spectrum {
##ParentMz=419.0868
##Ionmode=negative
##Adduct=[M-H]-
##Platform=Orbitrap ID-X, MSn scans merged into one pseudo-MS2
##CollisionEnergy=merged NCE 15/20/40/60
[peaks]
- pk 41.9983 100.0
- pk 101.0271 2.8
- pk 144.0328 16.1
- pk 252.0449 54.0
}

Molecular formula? C18H20N4O4S2. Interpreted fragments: 252.0449 C10H10N3O3S-, 41.9983 CNO-. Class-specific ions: 41.9983 = cyanate. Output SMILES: CCC(NC(=O)c1nnc(-c2ccc(S(=O)(=O)N(C)C)cc2)o1)c1cccs1. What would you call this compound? 5-[4-(DIMETHYLSULFAMOYL)PHENYL]-N-[1-(THIOPHEN-2-YL)PROPYL]-1,3,4-OXADIAZOLE-2-CARBOXAMIDE.
